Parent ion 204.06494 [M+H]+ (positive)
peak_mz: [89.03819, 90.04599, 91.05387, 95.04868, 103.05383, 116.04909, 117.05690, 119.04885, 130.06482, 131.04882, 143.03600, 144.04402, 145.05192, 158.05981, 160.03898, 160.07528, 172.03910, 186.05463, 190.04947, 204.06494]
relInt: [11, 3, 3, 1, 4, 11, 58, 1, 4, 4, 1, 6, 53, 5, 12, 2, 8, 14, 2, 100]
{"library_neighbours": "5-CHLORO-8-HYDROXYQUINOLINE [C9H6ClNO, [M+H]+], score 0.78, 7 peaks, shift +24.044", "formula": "C11H9NO3", "precursor_ion": "C11H10NO3+", "neutral_losses": "H2O (water) to 186.05463", "class": "Organoheterocyclic compounds / Isoquinolines and derivatives", "smiles": "Cn1cc(C(=O)O)c2ccccc2c1=O", "instrument": "Orbitrap ID-X", "collision_energy": "stepped or merged NCE 20/45/60"}
